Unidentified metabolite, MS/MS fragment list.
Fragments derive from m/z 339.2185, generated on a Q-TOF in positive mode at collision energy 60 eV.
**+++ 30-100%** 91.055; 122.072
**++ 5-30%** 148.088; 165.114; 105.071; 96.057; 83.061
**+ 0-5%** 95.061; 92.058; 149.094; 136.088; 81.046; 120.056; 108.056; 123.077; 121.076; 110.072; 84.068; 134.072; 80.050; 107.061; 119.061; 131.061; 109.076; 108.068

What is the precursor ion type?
[M+H]+
Write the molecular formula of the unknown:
C20H26N4O
Q: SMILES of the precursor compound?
CC(C)C(CC(=O)N1CCN(c2cccnn2)CC1)c1ccccc1
